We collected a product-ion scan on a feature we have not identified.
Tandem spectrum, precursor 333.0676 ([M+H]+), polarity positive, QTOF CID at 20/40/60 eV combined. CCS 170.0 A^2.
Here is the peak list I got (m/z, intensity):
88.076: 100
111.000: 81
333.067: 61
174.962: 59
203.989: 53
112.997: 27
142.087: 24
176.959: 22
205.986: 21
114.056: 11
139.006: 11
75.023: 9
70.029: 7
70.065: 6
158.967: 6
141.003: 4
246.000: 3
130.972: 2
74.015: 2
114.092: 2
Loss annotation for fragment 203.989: C6H11NO2. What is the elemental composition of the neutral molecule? C13H17ClN2O4S. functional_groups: amide, sulfonamide, benzene ring, morpholine, aryl chloride. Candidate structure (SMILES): C1CN(C(=O)CCNS(=O)(=O)c2ccccc2Cl)CCO1.
